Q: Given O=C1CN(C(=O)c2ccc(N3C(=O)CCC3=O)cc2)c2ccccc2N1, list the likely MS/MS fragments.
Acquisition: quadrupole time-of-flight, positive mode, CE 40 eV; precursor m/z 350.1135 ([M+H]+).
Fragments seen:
- MEDIUM, 5-30%: 132.045, 174.056, 120.045
- LARGE, >30%: 202.050
